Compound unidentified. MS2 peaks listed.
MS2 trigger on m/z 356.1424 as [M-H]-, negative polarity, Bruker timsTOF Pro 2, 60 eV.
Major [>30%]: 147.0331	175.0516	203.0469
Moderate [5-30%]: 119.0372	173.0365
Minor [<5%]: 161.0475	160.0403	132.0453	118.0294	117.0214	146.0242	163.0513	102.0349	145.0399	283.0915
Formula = C19H20FN3O3
Smiles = CN(C)C(CNC(=O)c1ccc2c(c1)OCC(=O)N2)c1cccc(F)c1
